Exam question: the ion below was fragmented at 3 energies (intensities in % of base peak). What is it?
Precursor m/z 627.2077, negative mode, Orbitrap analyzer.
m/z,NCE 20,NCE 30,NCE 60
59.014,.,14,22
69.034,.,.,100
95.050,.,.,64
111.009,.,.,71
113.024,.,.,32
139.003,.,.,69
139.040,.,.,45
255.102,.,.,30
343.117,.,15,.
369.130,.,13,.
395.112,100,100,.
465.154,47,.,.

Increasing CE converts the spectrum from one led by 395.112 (C22H19O7-) to one led by 69.034 (C4H5O-).
Q: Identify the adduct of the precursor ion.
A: [M-H]-
Q: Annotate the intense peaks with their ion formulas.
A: 465.154 C26H25O8-, 395.112 C22H19O7-, 139.040 C7H7O3-, 139.003 C6H3O4-, 113.024 C5H5O3-, 111.009 C5H3O3-, 95.050 C6H7O-, 69.034 C4H5O-
Q: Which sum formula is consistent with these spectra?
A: C32H36O13
Q: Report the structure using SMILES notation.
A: CC=C1C(OC2OC(CO)C(O)C(O)C2O)OC=C2C(=O)OCCc3ccc(O)c(c3)Oc3ccc(cc3)CCOC(=O)CC21
Q: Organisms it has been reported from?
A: Fraxinus uhdei
